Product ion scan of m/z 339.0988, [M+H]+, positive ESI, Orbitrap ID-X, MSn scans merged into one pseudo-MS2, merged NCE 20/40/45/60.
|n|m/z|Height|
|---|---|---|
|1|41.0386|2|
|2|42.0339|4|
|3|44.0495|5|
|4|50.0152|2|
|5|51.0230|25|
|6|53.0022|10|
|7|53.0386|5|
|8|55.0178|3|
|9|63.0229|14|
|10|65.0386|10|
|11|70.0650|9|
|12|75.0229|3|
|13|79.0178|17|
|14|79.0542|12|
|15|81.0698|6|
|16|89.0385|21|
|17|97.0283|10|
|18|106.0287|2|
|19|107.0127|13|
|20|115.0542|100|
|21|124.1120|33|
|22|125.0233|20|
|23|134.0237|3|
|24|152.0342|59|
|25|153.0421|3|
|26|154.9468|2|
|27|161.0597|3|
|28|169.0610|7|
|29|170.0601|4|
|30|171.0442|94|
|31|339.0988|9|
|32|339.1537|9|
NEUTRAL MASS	338.0903
CANDIDATE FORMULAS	C9H16F2N8S2 (+2.3 ppm), C14H10F4N6 (+3.6 ppm), C18H14N2O5 (+3.7 ppm); 47 CHNOPSFCl formulas within 5 ppm
FORMULA	C18H14N2O5
SMILES	c1(C=NNC(=O)c2cc3ccccc3cc2O)cc(O)c(O)cc1O
NAME	Hydroxy-Dynasore
